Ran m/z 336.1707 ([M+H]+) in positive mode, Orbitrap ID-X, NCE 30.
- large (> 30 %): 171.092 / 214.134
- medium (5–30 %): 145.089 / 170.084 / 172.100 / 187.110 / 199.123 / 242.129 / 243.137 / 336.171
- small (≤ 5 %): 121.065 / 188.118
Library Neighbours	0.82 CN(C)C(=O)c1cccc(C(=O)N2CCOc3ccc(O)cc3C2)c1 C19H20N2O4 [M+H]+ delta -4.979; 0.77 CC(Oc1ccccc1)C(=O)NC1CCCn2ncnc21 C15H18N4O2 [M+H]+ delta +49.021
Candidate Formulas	C20H21N3O2 (+0.1 ppm), C17H25ClF3N (+2.0 ppm), C13H18FN9O (+4.7 ppm); 19 CHNOPSFCl formulas within 5 ppm
Formula	C20H21N3O2
Fragments	242.129 C14H16N3O+; 214.134 C13H16N3+; 171.092 C11H11N2+
Smiles	CC(Oc1ccccc1)C(=O)NN=Cc1c(C)n(C)c2ccccc12
Name	N'-[(1,2-dimethyl-1H-indol-3-yl)methylene]-2-phenoxypropanohydrazide
